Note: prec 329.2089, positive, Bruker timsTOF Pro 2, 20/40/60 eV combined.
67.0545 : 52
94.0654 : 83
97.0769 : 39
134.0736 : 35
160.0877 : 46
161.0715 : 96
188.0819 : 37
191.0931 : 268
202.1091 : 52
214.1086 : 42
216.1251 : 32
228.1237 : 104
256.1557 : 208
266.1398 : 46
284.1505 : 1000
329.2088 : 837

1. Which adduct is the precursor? [M+H]+
2. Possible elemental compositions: C17H24N6O (+1.4 ppm), C16H28F4O2 (-2.8 ppm), C15H29N4O2P (-3.6 ppm); 25 CHNOPSFCl formulas within 10 ppm
3. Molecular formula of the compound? C17H24N6O
4. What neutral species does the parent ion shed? C2H7N (dimethylamine or ethylamine) to 284.1505
5. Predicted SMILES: CCNC(=O)C1CCCN(c2ccc(-n3nc(C)cc3C)nn2)C1
6. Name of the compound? 1-[6-(3,5-dimethyl-1H-pyrazol-1-yl)pyridazin-3-yl]-N-ethylpiperidine-3-carboxamide
